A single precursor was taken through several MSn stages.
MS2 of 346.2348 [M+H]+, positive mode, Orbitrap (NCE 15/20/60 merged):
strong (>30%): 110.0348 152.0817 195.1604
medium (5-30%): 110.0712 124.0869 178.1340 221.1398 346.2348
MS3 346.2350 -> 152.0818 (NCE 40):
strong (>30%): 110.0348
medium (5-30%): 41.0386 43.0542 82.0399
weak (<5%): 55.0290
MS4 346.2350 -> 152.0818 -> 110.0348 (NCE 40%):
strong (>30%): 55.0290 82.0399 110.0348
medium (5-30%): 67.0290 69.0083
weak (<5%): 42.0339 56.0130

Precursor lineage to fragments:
C17H28N7O+ -(C10H18N4)-> C7H10N3O+ -(C3H6)-> C4H4N3O+
Chemical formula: C17H27N7O
Deduced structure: CCCn1nccc1NC(=O)NC1CCCN(c2cc(C)nn2C)C1
